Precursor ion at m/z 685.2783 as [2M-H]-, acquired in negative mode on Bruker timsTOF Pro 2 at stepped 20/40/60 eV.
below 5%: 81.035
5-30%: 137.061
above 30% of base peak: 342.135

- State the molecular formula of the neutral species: C19H21NO5
- Functional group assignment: carboxylic acid; amide; benzene ring; morpholine; furan
- Proposed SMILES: CCc1ccc(C2COCCN2C(=O)Cc2cccc(C(=O)O)c2)o1
